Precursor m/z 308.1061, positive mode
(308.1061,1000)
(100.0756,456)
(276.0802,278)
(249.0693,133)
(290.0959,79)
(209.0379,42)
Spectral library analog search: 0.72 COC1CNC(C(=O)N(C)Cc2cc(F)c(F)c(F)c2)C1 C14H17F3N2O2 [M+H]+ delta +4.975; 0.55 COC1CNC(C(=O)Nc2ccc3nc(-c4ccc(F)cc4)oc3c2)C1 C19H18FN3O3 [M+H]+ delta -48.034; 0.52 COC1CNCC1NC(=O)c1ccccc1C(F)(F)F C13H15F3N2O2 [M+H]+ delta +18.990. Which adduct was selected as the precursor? [M+H]+. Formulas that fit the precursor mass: C14H17N3O3S (-0.8 ppm), C14H14F5NO (-2.4 ppm), C14H15ClFN5 (-3.8 ppm), C14H20ClF2NS (+4.9 ppm); 26 CHNOPSFCl formulas within 5 ppm. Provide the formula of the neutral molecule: C14H17N3O3S. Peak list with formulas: 290.0959 C14H16N3O2S+, 276.0802 C13H14N3O2S+, 249.0693 C12H13N2O2S+, 209.0379 C9H9N2O2S+, 100.0756 C5H10NO+. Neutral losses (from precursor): H2O (water) to 290.0959, CH4O (methanol) to 276.0802. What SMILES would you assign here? COC(=O)c1cnc(NCCCNC(C)=O)c2ccsc12. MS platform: Orbitrap ID-X. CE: 20% (normalized).
